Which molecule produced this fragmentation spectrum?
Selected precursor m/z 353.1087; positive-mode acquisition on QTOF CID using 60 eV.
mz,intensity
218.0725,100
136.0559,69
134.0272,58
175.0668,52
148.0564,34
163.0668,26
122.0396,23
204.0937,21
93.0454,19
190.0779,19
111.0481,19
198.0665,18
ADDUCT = [M+H]+
NEUTRAL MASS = 352.1005
PRECURSOR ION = C15H18FN4O3S+
FRAGMENTS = 218.0725 C11H9FN3O+, 204.0937 C11H11FN3+, 198.0665 C11H8N3O+, 190.0779 C10H9FN3+, 175.0668 C10H8FN2+, 163.0668 C9H8FN2+, 134.0272 C4H8NO2S+
FORMULA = C15H17FN4O3S
RDBE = 9
GROUPS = amide; sulfonamide; benzene ring; pyrazole; aryl fluoride
SMILES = C(=O)(CN1CCCS1(=O)=O)Nc1cnn(-c2ccccc2F)c1C
